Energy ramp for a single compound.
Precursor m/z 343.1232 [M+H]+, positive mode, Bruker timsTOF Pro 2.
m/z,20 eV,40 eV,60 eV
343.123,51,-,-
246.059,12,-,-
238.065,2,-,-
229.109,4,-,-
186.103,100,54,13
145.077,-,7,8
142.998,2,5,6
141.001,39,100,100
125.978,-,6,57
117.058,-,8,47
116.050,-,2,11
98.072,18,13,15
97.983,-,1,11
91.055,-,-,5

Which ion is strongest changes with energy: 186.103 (C11H12N3+) at the low end, 141.001 (C6H5O2S+) at the high end.
Q: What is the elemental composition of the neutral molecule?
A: C17H18N4O2S
Q: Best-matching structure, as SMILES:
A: COc1ccsc1C(=O)NC(c1ccccc1)c1nnc(C)n1C
